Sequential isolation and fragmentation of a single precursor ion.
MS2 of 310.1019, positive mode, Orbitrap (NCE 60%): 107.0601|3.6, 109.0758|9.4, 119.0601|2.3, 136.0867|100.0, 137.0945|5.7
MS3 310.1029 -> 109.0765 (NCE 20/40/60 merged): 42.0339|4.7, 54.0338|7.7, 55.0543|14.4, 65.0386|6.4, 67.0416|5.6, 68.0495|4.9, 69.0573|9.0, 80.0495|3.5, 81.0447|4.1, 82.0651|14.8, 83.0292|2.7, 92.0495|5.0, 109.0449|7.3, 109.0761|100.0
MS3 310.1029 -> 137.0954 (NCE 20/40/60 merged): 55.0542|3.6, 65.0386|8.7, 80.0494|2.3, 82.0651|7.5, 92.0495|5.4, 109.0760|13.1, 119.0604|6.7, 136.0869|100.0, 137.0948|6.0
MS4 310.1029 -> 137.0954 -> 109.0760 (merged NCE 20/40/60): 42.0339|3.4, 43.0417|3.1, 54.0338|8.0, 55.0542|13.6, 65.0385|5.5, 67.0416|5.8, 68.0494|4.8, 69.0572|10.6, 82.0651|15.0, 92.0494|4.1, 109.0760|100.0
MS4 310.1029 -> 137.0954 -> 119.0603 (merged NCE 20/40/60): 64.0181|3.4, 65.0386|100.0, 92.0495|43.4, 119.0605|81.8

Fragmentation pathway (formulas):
C14H17FN3O2S+ -(C8H8FNO2S)-> C6H9N2+
So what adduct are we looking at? [M+H]+. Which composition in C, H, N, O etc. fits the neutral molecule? C14H16FN3O2S. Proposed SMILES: C1Cc2nn(C)c(NS(=O)(=O)c3ccc(C)cc3F)c2C1.
